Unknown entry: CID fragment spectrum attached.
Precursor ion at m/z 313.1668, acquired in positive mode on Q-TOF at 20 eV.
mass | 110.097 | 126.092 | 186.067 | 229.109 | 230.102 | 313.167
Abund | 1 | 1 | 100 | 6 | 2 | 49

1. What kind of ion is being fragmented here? [M+H]+
2. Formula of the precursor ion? C17H21N4O2+
3. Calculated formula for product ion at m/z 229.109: C12H13N4O+
4. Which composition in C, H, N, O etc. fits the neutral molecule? C17H20N4O2
5. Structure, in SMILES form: Cc1nn(-c2ccccc2)nc1C(=O)N1CCOC2CCCC21
6. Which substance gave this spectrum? 4-methyl-5-{octahydrocyclopenta[b][1,4]oxazine-4-carbonyl}-2-phenyl-2H-1,2,3-triazole
